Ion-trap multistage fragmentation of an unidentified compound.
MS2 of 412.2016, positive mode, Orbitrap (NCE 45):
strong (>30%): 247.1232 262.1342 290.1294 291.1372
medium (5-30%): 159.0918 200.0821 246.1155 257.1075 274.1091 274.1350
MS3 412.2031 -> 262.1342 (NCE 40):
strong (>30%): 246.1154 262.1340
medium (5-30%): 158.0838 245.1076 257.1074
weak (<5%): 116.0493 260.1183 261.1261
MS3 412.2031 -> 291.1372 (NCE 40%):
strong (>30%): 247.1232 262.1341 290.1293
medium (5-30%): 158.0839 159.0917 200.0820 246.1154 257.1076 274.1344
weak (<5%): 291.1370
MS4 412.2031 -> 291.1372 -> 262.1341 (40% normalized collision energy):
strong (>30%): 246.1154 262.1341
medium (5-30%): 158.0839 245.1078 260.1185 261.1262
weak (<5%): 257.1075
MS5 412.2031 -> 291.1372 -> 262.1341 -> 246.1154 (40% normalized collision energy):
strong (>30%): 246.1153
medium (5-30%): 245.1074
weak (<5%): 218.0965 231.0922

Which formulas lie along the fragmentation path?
C26H26N3O2+ -(C9H10O2)-> C17H16N3+
1. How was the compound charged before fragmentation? [M+H]+
2. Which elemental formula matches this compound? C26H25N3O2
3. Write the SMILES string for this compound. CCc1ccc(OCc2ccccc2C(=O)Nc2ccc3nc(C)cc(N)c3c2)cc1
